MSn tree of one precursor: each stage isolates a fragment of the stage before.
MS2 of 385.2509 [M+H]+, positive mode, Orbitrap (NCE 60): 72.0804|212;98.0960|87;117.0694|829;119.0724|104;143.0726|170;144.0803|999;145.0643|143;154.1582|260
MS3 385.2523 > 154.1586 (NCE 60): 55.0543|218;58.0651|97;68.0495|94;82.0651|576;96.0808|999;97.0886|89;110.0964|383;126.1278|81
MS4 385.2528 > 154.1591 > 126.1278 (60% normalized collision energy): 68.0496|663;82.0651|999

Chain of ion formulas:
C20H37N2O3S+ -(C10H17NO3S)-> C10H20N+ -(C2H4)-> C8H16N+
Which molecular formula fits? C20H36N2O3S
Chemotaxonomic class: Phenylbutylamines
Write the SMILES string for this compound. CCCCCCCN(CC)CCCC(O)c1ccc(NS(C)(=O)=O)cc1
Name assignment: Ibutilide
